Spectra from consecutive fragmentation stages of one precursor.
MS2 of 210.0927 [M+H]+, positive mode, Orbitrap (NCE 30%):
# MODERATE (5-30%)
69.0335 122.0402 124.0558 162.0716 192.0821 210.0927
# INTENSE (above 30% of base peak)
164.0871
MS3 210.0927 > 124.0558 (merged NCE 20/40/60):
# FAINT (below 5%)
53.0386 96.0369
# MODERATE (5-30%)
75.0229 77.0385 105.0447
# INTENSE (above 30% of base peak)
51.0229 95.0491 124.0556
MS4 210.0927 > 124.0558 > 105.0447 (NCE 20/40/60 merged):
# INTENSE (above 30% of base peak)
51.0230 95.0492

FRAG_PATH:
C11H13FNO2+ -(C4H6O2)-> C7H7FN+
formula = C11H12FNO2
smiles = c1(F)ccccc1N1CCC(C(=O)O)C1
name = 1-(2-fluorophenyl)pyrrolidine-3-carboxylic acid
